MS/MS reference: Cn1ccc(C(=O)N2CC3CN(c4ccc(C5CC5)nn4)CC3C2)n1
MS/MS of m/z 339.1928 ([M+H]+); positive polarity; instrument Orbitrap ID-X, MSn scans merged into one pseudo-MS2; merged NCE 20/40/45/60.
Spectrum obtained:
    52.0181|4% = C3H2N+
    54.0337|29% = C3H4N+
    109.0395|99% = C5H5N2O+
    121.0758|3% = C7H9N2+
    127.0500|24%
    186.1025|23% = C11H12N3+
    229.1448|3% = C13H17N4+
    339.1925|100% = C18H23N6O+
